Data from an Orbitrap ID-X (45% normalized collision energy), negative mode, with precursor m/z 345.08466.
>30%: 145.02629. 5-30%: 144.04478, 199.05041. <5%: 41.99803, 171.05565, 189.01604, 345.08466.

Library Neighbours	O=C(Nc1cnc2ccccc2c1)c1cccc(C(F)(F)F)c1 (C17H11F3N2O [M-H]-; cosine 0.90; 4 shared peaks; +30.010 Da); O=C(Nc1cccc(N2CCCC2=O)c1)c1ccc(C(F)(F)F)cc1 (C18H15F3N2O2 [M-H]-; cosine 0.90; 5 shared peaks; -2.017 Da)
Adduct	[M-H]-
Formula	C18H13F3N2O2
